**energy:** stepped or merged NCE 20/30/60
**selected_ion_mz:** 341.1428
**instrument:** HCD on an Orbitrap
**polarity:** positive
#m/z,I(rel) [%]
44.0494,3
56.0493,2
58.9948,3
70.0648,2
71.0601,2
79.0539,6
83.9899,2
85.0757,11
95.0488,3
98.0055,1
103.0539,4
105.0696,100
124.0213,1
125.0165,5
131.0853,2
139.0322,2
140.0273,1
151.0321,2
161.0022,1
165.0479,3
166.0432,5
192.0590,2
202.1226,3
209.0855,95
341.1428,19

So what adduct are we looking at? [M+H]+. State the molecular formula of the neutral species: C18H20N4OS. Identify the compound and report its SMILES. c1(C)nsc(N2CCN(C(=O)Cc3ccc(C)cc3)CC2)c1C#N.
